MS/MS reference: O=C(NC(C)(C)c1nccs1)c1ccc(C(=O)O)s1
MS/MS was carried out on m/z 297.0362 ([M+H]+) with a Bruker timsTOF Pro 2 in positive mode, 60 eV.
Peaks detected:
strong (over 30%)	98.0068,126.0379
medium (5 to 30%)	86.0069,110.9911
weak (up to 5%)	82.9967,85.0116,110.0065,154.9800
CCS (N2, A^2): 166.7
